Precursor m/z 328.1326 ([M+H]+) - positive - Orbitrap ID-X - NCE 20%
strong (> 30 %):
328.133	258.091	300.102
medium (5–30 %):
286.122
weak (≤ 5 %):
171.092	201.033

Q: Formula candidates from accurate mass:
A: C14H21N3O4S (+0.1 ppm), C9H19ClF5N5 (+1.3 ppm), C12H23FNO6P (+1.9 ppm), C13H19FN5O2P (-2.2 ppm), C17H20F3NS (-4.7 ppm); 26 CHNOPSFCl formulas within 5 ppm
Q: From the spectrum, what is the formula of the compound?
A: C14H21N3O4S
Q: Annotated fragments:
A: 300.102 C12H18N3O4S+; 286.122 C12H20N3O3S+; 258.091 C10H16N3O3S+
Q: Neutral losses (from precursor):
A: C2H4 (ethylene) to 300.102; C2H2O (ketene) to 286.122
Q: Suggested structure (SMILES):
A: CCOc1ccncc1S(=O)(=O)N1CCCN(C(C)=O)CC1
